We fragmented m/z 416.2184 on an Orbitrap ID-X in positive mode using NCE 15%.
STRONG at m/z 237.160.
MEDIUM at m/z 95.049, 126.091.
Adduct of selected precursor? [M+H]+
Monoisotopic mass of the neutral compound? 415.2107
Give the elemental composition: C22H29N3O5
Molecular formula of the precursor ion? C22H30N3O5+
Major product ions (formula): 237.160 C13H21N2O2+, 126.091 C7H12NO+, 95.049 C6H7O+
Give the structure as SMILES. c1(C(=O)N2CCC(CC(=O)NCc3ccc(C)o3)CC2)[nH]c(C)c(C(=O)OC)c1C
